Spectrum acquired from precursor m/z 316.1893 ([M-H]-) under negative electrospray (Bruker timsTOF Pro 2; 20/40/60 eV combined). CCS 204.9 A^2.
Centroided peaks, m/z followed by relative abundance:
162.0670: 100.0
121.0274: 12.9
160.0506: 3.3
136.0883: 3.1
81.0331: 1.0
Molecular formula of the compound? C15H23N7O
Give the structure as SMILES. CC1CC1c1cc(NC(=O)Nc2ccn(CCN(C)C)n2)[nH]n1
Give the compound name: 1-{1-[2-(dimethylamino)ethyl]-1H-pyrazol-3-yl}-3-[3-(2-methylcyclopropyl)-1H-pyrazol-5-yl]urea
